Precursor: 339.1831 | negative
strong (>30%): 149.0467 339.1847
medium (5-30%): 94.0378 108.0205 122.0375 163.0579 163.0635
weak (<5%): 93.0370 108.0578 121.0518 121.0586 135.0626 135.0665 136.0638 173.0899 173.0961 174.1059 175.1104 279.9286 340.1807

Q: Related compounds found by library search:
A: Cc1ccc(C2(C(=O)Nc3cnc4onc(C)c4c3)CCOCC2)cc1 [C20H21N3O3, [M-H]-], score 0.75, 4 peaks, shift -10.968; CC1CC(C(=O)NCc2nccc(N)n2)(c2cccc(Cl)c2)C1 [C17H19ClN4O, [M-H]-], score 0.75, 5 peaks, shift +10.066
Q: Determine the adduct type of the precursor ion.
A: [M-H]-
Q: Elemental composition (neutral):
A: C19H24N4O2
Q: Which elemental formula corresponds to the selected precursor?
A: C19H23N4O2-
Q: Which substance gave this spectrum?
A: N-[(4-aminopyrimidin-2-yl)methyl]-1-(4-methoxyphenyl)cyclohexane-1-carboxamide
Q: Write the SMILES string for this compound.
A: N(Cc1nccc(N)n1)C(=O)C1(c2ccc(OC)cc2)CCCCC1
Q: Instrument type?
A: Bruker timsTOF Pro 2
Q: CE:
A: 40 eV
Q: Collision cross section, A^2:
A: 187.8
